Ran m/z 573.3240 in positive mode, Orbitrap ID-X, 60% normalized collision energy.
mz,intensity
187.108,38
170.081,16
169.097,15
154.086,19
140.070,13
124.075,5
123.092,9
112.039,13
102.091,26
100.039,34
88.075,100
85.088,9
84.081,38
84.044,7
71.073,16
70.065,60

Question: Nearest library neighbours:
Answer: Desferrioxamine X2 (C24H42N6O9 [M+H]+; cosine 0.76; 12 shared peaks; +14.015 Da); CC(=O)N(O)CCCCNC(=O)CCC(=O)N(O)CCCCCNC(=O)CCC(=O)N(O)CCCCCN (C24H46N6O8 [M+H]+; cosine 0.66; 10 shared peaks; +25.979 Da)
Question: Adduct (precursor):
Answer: [M+H]+
Question: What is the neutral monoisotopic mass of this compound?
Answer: 572.3170
Question: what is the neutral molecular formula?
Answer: C25H44N6O9
Question: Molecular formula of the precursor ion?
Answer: C25H45N6O9+
Question: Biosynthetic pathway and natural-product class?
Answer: Amino acids and Peptides; Oligopeptides; Cyclic peptides
Question: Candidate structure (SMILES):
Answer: O=C1CCC(=O)N(O)CCCCCNC(=O)CCC(=O)N(O)CCCCNC(=O)CCC(=O)N(O)CCCCN1
Question: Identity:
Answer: Desferrioxamine X1
